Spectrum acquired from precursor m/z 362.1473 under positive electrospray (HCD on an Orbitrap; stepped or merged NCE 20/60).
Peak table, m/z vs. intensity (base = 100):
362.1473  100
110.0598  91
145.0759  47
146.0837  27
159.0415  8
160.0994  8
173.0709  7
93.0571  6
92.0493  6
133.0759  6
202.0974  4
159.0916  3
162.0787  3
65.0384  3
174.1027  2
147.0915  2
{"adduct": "[M+H]+", "formula": "C19H18F3N3O", "smiles": "Cc1ccn2c(C(=O)N(C)Cc3cccc(C(F)(F)F)c3)c(C)nc2c1"}
